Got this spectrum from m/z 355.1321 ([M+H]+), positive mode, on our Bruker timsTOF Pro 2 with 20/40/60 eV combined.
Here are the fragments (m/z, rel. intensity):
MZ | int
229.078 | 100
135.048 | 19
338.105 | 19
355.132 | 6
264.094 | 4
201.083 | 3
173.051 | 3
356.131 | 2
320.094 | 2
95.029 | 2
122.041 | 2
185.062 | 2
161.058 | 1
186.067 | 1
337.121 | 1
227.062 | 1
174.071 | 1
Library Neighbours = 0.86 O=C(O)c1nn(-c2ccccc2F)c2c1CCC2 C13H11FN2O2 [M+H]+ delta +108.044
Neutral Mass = 354.1241
Formula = C17H15FN6O2
Groups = amide; benzene ring; pyrazole; aryl fluoride
Smiles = NC(=O)c1cc(NC(=O)c2nn(-c3ccccc3F)c3c2CCC3)[nH]n1
